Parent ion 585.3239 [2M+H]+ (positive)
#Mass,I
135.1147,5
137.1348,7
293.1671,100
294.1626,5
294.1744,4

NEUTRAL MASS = 292.1587
FORMULA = C16H21FN2O2
SMILES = C1CC2(CCC(O)CC2)CCN1C(=O)c1ccncc1F
INSTRUMENT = Bruker timsTOF Pro 2
COLLISION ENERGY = 20/40/60 eV combined
CCS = 253.5
